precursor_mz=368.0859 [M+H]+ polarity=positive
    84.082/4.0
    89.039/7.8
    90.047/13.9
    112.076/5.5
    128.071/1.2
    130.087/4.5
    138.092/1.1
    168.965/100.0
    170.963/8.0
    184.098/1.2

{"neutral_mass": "367.0783", "formula": "C17H22BrNO3", "fragments": "168.965 C7H6Br+, 130.087 C6H12NO2+, 112.076 C6H10NO+, 90.047 C7H6+, 89.039 C7H5+, 84.082 C5H10N+", "groups": "carboxylic acid; amide; benzene ring; piperidine; aryl bromide", "smiles": "c1ccc(CC(CC)C(=O)N2CCC(C(=O)O)CC2)c(Br)c1", "instrument": "Bruker timsTOF Pro 2", "collision_energy": "60 eV", "ccs": "171.9"}
